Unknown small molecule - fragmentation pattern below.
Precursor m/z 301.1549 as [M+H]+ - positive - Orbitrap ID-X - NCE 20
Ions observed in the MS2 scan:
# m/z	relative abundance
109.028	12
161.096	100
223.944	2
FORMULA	C17H20N2O3
SMILES	c1coc(C)c1C(=O)NNC(=O)c1ccc(C(C)(C)C)cc1
NAME	N'-(4-tert-butylbenzoyl)-2-methyl-3-furohydrazide
